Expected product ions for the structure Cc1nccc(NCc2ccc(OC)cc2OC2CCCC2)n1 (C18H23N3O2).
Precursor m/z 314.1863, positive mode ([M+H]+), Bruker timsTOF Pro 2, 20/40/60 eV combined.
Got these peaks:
m/z;height
137.0605;999
205.1229;234
314.1871;120
109.0653;116
77.0393;45
79.0549;43
94.0420;38
CCS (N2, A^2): 182.8
